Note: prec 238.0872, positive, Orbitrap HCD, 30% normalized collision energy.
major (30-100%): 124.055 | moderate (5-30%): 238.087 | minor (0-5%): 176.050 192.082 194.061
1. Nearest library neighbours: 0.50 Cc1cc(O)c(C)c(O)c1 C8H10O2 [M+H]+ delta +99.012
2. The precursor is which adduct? [M+H]+
3. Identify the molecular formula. C12H12FNO3
4. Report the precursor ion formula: C12H13FNO3+
5. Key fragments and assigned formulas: 124.055 C7H7FN+
6. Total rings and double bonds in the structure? 7
7. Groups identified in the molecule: carboxylic acid; lactam; benzene ring; aryl fluoride
8. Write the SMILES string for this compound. O=C(O)C1CCC(=O)N(c2cccc(F)c2)C1
